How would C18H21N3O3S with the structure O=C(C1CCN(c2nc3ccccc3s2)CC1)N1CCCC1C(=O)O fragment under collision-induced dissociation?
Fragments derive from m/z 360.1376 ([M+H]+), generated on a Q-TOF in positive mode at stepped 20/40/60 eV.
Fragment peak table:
abundant (over 30%) | 163.033 [C8H7N2S+] 217.080 [C12H13N2S+] 360.139 [C18H22N3O3S+]
less abundant (5 to 30%) | 189.049 [C10H9N2S+] 245.075 [C13H13N2OS+] 263.086
low abundance (up to 5%) | 136.022 [C7H6NS+] 216.073
Collision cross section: 175.1
